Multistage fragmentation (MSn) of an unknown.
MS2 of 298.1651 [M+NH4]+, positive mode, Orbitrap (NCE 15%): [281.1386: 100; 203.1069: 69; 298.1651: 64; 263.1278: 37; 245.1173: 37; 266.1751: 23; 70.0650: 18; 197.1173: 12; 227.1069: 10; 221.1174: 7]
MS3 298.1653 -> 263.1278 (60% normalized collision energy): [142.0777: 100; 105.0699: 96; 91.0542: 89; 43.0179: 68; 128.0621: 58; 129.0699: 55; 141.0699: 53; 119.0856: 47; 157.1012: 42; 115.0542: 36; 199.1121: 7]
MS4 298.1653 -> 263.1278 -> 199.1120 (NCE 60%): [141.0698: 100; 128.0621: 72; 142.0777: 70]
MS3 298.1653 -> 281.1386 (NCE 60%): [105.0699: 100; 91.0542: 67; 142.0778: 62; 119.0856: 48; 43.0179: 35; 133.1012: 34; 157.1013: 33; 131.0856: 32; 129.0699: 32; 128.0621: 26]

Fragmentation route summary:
C15H24NO5+ -(H5NO)-> C15H19O4+ -(CH4O3)-> C14H15O+
C15H24NO5+ -(H3N)-> C15H21O5+
Formula	C15H20O5
Class	Terpene lactones
Np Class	Terpenoids > Sesquiterpenoids
Smiles	C=C1C(=O)OC2C1CCC(C)C1(CCC(=O)O1)C2(C)O
Main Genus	Ambrosia
